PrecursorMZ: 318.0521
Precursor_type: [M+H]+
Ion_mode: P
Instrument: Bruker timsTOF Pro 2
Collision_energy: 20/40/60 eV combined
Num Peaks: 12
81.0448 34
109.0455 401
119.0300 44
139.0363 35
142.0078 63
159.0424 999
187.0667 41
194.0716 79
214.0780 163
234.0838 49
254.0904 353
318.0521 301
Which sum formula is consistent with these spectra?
C12H10F3N3O2S
Name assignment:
N-(pyrazin-2-yl)-1-[2-(trifluoromethyl)phenyl]methanesulfonamide
Connectivity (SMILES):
O=S(=O)(Cc1ccccc1C(F)(F)F)Nc1cnccn1
